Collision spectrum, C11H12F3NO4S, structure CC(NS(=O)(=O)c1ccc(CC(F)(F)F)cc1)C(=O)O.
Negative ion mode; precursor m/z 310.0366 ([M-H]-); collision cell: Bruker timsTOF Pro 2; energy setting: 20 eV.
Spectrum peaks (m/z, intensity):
	159.0429(7) "C8H6F3-"
	223.0047(100) "C8H6F3O2S-"
	238.0156(55) "C8H7F3NO2S-"
	290.0305(20) "C11H10F2NO4S-"
	310.0366(77) "C11H11F3NO4S-"
CCS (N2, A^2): 165.2
